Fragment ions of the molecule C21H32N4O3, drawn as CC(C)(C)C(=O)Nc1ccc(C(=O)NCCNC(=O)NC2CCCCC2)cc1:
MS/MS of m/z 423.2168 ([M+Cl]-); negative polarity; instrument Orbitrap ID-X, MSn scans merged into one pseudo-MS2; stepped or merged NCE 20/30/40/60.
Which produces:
MZ;Intensity [%]
41.9984;5
176.1077;35
215.1187;6
245.1294;13
262.1558;100
288.1354;7
387.2398;70
423.2152;32
